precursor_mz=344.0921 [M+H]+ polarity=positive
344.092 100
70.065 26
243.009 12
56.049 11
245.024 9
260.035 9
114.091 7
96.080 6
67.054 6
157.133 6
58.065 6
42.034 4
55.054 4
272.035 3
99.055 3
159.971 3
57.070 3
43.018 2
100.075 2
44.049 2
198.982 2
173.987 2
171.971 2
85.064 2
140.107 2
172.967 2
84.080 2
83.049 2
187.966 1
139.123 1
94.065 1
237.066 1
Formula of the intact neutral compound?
C15H19Cl2N3O2
Key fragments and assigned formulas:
260.035 C10H12Cl2N3O+; 245.024 C10H11Cl2N2O+; 243.009 C10H9Cl2N2O+; 70.065 C4H8N+; 56.049 C3H6N+
Tentative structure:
C1C(NC(=O)Nc2ccc(Cl)c(Cl)c2)CN1C1CCOCC1
Instrument:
Orbitrap ID-X, MSn scans merged into one pseudo-MS2
Which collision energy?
stepped or merged NCE 20/40/45/60
